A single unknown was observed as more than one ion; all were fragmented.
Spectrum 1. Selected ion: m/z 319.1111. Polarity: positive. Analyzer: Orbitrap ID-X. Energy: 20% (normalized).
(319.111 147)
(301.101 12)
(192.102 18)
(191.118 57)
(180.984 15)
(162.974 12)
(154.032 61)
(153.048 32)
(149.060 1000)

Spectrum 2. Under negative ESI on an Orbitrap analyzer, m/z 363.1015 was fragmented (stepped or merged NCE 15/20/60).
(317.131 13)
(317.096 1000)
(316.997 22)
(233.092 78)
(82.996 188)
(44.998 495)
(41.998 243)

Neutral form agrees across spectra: 318.1038 from 319.1111 as [M+H]+, 318.1033 from 363.1015 as [M+HCOO]-.
Assigned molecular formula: C16H18N2O3S. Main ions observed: from the [M+HCOO]- precursor, 317.096 C16H17N2O3S-; 233.092 C12H13N2O3-; 82.996 C4H3S-; 41.998 CNO-. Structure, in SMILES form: N(CCNC(=O)c1cccs1)C(=O)c1cccc(C)c1OC.
